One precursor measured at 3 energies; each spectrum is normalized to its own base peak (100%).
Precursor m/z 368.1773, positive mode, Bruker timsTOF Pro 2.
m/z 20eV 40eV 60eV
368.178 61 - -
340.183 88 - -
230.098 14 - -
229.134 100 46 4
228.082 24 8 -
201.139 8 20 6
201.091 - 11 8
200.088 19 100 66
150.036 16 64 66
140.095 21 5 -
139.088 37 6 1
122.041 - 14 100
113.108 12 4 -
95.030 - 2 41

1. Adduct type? [M+H]+
2. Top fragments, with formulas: 340.183 C20H23FN3O+, 230.098 C14H13FNO+, 228.082 C14H11FNO+, 200.088 C13H11FN+, 150.036 C8H5FNO+, 140.095 C7H12N2O+, 122.041 C7H5FN+, 113.108 C6H13N2+
3. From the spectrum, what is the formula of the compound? C21H22FN3O2
4. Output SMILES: O=C(Nc1ccc(F)cc1)C(c1ccccc1)N1CCN(C2CC2)C(=O)C1
